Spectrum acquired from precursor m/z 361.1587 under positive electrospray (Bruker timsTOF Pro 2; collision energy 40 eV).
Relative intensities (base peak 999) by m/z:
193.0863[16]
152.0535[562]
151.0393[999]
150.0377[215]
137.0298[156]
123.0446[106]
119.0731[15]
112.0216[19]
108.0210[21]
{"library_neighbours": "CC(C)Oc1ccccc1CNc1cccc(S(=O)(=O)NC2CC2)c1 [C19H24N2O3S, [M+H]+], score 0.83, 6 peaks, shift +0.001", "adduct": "[M+H]+", "formula": "C19H24N2O3S", "rdbe": "9", "smiles": "N(C(=O)c1ccc(OC(C)C)c(OC)c1)C(c1nc(C)cs1)C1CC1"}
